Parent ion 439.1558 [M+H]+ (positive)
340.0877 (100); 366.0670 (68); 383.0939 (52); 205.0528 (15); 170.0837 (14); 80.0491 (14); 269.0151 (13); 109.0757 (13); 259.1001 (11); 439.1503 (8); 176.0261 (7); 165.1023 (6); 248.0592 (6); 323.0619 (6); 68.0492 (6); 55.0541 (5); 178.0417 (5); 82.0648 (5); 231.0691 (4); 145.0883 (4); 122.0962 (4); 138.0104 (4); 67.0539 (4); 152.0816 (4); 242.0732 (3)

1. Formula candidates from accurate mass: C20H27ClN4O3S (-1.6 ppm), C23H25F3O3S (+2.0 ppm), C15H29F3N2O5S2 (+3.5 ppm); 127 CHNOPSFCl formulas within 5 ppm
2. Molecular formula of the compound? C20H27ClN4O3S
3. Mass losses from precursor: C4H8 (butene) to 383.0939
4. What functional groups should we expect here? sulfonamide; urea; benzene ring; piperidine; aryl chloride
5. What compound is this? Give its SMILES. CC1=C(c2ccc(Cl)cc2)S(=O)(=O)N=C1N1CCC(NC(=O)NC(C)(C)C)CC1
6. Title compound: 1-{1-[5-(4-CHLOROPHENYL)-4-METHYL-1,1-DIOXIDO-3-ISOTHIAZOLYL]-4-PIPERIDINYL}-3-(2-METHYL-2-PROPANYL)UREA
7. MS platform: Orbitrap ID-X
8. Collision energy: merged NCE 15/20/60
